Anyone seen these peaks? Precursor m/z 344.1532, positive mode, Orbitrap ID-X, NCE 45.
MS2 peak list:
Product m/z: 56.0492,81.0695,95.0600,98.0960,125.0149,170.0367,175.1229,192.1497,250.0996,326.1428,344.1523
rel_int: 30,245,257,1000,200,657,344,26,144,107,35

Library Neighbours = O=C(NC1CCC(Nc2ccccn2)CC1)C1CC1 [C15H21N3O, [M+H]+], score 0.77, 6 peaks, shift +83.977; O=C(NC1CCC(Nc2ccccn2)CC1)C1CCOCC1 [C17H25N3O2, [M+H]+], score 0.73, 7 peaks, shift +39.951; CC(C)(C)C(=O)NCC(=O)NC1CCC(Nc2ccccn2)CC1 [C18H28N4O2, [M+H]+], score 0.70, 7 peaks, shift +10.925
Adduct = [M+NH4]+
Candidate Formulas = C15H20FN2O3P (-0.6 ppm), C17H18N4OS (-2.3 ppm), C9H17ClF2N8O (+3.6 ppm); 28 CHNOPSFCl formulas within 5 ppm
Formula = C17H18N4OS
Smiles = N#Cc1cccnc1N1CCC(CNC(=O)c2cccs2)CC1
